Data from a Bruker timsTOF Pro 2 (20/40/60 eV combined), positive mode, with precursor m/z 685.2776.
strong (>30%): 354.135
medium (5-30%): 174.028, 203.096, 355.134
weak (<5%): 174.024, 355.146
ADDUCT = [2M+Na]+
NEUTRAL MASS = 331.1445
FORMULA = C16H18FN5O2
RDBE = 10
